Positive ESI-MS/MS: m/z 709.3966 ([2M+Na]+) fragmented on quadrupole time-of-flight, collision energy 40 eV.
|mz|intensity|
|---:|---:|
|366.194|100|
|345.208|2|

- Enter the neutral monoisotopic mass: 343.2042
- Deduce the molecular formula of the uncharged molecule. C15H29N5O2S
